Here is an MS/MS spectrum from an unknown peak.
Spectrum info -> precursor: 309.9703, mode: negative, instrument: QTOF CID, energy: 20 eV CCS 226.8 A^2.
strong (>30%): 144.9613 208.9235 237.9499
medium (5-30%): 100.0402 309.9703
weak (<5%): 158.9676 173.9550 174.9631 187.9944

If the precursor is [M-H]-, then M = 309.9703 + 1.0073 = 310.9776 Da.
Exam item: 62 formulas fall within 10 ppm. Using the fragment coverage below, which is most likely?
C6H9ClF3N3O2S2 -0.3 ppm, 100%
C6H9ClF2NO7P +0.8 ppm, 100%
C8H9NO8S2 +2.0 ppm, 100%
C9H11ClNO5PS -2.7 ppm, 100%
C10H11Cl2NO4S -3.2 ppm, 100%
Fragment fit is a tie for C10H11Cl2NO4S and C8H9NO8S2. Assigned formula C10H11Cl2NO4S (-3.2 ppm, RDBE 5).
Main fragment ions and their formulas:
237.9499 C7H6Cl2NO2S-, loss of C3H4O2
208.9235 C6H3Cl2O2S-, loss of C4H7NO2
144.9613 C6H3Cl2-, loss of C4H7NO4S
100.0402 C4H6NO2-, loss of C6H4Cl2O2S
Putative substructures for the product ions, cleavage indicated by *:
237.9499 *N(C)S(=O)(=O)c1ccc(Cl)cc1Cl
208.9235 *S(=O)(=O)c1ccc(Cl)cc1Cl
144.9613 *c1ccc(Cl)cc1Cl
100.0402 *N(C)C(C)C(=O)O
It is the C10H11Cl2NO4S compound drawn as CC(C(=O)O)N(C)S(=O)(=O)c1ccc(Cl)cc1Cl.
